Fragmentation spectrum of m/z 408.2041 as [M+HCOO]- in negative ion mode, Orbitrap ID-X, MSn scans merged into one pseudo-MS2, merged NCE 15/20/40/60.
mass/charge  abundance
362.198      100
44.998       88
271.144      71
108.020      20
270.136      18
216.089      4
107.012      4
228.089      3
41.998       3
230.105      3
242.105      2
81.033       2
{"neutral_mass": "363.2059", "candidate_formulas": "C21H25N5O (0.0 ppm), C17H30FNO6 (+0.5 ppm), C13H27ClFN9 (-0.8 ppm), C18H31F2NO2S (+4.2 ppm); 16 CHNOPSFCl formulas within 5 ppm", "formula": "C21H25N5O", "precursor_ion": "C22H26N5O3-", "fragments": "362.198 C21H24N5O-, 270.136 C14H16N5O-, 228.089 C11H10N5O-, 216.089 C10H10N5O-, 108.020 C4H2N3O-, 107.012 C4HN3O-", "neutral_losses": "CH2O2 (formic acid from the adduct) to 362.198", "smiles": "Cn1cc(C(=O)Nc2cnn(Cc3ccccc3)c2)c(C2CCCCC2)n1"}
